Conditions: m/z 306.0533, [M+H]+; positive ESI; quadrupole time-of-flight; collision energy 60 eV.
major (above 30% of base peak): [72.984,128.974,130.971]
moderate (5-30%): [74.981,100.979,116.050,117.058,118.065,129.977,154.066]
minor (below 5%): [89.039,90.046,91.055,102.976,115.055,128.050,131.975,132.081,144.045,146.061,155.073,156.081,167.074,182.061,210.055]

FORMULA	C15H12ClNO4
SMILES	c12cc(C(=O)OC)ccc1N(C(=O)c1ccc(Cl)o1)CC2
